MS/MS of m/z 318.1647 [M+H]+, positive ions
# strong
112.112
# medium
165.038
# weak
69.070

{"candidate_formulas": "C17H23N3OS (+3.9 ppm), C13H23N3O6 (-4.0 ppm), C16H25ClFNO2 (+5.2 ppm), C14H21F2N3O3 (+7.3 ppm), C14H19N7O2 (-8.2 ppm); 29 CHNOPSFCl formulas within 10 ppm", "formula": "C17H23N3OS", "fragments": "112.112 C7H14N+", "smiles": "CN(Cc1nnc(-c2cc3c(s2)CCCC3)o1)CC1CCC1", "instrument": "Bruker timsTOF Pro 2", "collision_energy": "40 eV", "ccs": "187.5"}
